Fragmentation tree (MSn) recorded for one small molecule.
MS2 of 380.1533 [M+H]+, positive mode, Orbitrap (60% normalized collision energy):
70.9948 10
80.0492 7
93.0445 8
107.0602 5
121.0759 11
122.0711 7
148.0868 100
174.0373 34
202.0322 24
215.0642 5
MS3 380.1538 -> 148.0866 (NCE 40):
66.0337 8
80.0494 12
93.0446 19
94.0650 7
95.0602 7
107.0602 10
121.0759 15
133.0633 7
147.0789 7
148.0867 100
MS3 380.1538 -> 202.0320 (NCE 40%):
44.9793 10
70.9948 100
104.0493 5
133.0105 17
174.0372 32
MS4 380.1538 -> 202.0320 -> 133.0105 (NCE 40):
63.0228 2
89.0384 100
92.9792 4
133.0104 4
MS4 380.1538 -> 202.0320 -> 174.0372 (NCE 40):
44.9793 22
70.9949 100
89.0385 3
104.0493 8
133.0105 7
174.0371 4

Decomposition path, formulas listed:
C20H22N5OS+ -(C12H12N2OS)-> C8H10N3+
C20H22N5OS+ -(C9H14N4)-> C11H8NOS+ -(CO)-> C10H8NS+
{"formula": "C20H21N5OS", "smiles": "Cc1ccc(N2CC(N(C)C(=O)c3sc(-c4ccccc4)nc3C)C2)nn1"}
